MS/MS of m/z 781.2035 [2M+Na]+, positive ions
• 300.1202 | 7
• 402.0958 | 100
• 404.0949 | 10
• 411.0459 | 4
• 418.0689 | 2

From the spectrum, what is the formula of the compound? C16H20F3NO4S. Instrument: Bruker timsTOF Pro 2. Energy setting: 20/40/60 eV combined. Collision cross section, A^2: 248.6.
